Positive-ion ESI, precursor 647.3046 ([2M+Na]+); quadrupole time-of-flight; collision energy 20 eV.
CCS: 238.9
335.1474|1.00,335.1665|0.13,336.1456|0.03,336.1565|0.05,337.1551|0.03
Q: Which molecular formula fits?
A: C17H20N4O2
Q: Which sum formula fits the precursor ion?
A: C34H40N8NaO4+
Q: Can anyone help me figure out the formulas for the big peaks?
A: 335.1474 C17H20N4NaO2+
